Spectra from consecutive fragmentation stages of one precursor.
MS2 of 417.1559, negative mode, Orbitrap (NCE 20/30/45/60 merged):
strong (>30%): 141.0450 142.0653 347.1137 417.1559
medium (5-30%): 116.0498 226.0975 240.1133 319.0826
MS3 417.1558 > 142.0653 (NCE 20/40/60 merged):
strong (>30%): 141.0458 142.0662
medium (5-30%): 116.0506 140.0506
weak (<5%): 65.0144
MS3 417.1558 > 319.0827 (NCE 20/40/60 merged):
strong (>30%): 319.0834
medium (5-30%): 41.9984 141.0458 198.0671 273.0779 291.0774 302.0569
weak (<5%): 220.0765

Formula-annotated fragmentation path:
C23H21N4O4- -(C13H13N3O4)-> C10H8N-
C23H21N4O4- -(C6H10O)-> C17H11N4O3-
Q: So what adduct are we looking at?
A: [M-H]-
Q: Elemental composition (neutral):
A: C23H22N4O4
Q: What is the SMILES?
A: CCCc1nnc(-c2cc3ccccc3n2CC(=O)Nc2ccc3c(c2)OCCO3)o1
